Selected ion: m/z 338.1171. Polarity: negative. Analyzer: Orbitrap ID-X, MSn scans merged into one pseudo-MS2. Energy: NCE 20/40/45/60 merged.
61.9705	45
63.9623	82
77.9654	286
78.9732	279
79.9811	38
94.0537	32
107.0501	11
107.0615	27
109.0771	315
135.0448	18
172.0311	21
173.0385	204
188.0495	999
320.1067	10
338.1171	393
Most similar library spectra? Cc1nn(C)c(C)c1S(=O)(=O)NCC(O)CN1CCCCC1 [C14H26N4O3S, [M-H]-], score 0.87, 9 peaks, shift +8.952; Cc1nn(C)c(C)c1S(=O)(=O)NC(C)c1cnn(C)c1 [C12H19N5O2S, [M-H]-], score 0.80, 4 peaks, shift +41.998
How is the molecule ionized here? [M-H]-
Exact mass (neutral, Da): 339.1253
What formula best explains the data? C15H21N3O4S
Formula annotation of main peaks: 188.0495 C6H10N3O2S-; 173.0385 C6H9N2O2S-; 109.0771 C6H9N2-; 79.9811 H2NO2S-; 78.9732 HNO2S-; 77.9654 NO2S-; 63.9623 O2S-; 61.9705 NOS-
Structure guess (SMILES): Cc1nn(C)c(C)c1S(=O)(=O)NCC1(O)CCCc2occc21
